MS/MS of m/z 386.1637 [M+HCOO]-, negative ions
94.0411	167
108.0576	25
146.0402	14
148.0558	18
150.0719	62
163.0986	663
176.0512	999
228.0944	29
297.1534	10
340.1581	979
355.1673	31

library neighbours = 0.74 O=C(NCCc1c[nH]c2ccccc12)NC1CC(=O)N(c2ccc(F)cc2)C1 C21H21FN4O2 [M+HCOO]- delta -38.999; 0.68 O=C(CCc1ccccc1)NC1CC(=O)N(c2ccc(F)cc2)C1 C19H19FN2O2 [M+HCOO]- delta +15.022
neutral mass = 341.1652
formula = C18H20FN5O
smiles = O=C(NC1CC1c1ccc(F)cc1)N1CCN(c2cnccn2)CC1
instrument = Bruker timsTOF Pro 2
collision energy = 20/40/60 eV combined
ccs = 198.9
